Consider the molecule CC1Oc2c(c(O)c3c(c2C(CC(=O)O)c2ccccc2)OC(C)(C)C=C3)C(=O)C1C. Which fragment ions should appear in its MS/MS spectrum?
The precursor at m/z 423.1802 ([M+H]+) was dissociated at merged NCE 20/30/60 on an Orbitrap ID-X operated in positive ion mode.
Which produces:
{275.128, 999}, {107.049, 754}, {79.054, 415}, {363.159, 335}, {405.171, 240}, {149.060, 102}, {423.181, 95}, {307.097, 93}, {219.066, 71}, {301.107, 62}, {239.107, 37}, {257.118, 33}
